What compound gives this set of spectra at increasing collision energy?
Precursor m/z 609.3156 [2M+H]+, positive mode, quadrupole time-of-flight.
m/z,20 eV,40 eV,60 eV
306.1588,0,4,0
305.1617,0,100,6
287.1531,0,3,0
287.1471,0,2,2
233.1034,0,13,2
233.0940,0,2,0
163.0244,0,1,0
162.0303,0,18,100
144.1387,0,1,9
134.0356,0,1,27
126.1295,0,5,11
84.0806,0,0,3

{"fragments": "305.1617 C15H21N4O3+; 233.1034 C11H13N4O2+; 162.0303 C7H4N3O2+; 134.0356 C6H4N3O+; 126.1295 C8H16N+", "formula": "C15H20N4O3", "smiles": "CCC1CN(C(=O)c2ccc3[nH]c(=O)[nH]c3n2)CC(CC)O1"}
